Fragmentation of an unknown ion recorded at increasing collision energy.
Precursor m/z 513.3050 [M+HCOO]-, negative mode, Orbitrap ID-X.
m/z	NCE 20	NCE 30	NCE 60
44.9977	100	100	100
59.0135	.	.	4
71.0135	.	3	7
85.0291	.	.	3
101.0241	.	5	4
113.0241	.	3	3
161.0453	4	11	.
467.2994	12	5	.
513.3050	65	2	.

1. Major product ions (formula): 467.2994 C26H43O7-; 161.0453 C6H9O5-; 44.9977 CHO2-
2. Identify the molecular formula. C26H44O7
3. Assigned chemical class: Terpene glycosides
4. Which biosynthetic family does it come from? Terpenoids; Diterpenoids
5. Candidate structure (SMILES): C1CC2C(C)(C)C(OC3OC(CO)C(O)C(O)C3O)CCC2(C)C2CCC3CC12CC3(C)O
6. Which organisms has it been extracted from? Smallanthus macvaughii
